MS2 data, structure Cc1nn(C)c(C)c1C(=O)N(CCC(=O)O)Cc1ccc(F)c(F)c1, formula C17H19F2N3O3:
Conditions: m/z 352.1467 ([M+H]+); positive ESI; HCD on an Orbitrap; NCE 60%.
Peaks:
strong (>30%): 127.0350 [C7H5F2+] 137.0705 [C7H9N2O+]
medium (5-30%): 111.0913 [C6H11N2+]
weak (<5%): 56.0492 [C3H6N+]
